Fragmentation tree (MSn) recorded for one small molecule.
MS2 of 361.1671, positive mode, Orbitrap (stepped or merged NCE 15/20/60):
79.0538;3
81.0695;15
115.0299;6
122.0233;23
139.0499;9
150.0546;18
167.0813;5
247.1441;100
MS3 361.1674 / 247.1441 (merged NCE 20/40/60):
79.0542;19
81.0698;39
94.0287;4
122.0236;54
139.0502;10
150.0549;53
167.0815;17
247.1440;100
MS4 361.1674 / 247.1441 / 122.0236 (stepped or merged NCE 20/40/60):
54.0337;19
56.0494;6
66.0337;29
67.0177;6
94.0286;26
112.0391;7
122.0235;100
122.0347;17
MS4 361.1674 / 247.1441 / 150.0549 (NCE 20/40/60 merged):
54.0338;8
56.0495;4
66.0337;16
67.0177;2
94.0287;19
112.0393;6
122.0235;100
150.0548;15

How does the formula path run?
C18H22FN4O3+, minus C4H3FN2O gives C14H19N2O2+, minus C8H15N gives C6H4NO2+
C18H22FN4O3+, minus C4H3FN2O gives C14H19N2O2+, minus C6H11N gives C8H8NO2+
adduct: [M+H]+
formula: C18H21FN4O3
smiles: CCOc1ccc(C(=O)NC2CCC(Oc3ncc(F)cn3)CC2)cn1
